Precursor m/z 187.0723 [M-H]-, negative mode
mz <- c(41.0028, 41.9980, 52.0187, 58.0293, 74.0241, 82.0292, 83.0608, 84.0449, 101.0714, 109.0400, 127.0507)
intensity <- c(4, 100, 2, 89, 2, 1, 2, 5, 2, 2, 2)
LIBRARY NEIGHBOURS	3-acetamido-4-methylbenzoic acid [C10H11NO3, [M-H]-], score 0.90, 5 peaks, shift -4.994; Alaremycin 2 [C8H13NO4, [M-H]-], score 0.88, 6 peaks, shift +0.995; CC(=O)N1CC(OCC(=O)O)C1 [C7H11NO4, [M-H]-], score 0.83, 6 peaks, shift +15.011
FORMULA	C7H12N2O4
DIAGNOSTIC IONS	74.0241 = glycinate, 41.9980 = cyanate
CLASS	Carboxylic acids and derivatives / Amino acids, peptides, and analogues
NP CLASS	Amino acids and Peptides / Small peptides / Dipeptides
SMILES	CC(=O)NC(CCC(N)=O)C(=O)O
NAME	N-Acetyl-L-glutamine
INSTRUMENT	Orbitrap ID-X
COLLISION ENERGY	NCE 60%
